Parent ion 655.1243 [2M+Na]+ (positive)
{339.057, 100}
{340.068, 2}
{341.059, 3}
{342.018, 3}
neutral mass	316.0682
formula	C16H13FN2O2S
groups	amide; methoxy; benzene ring; thiazole; aryl fluoride
smiles	COc1cc(F)cc(CNC(=O)c2ccc3ncsc3c2)c1
name	N-[(3-fluoro-5-methoxyphenyl)methyl]-1,3-benzothiazole-6-carboxamide
instrument	Bruker timsTOF Pro 2
collision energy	20/40/60 eV combined
ccs	238.7
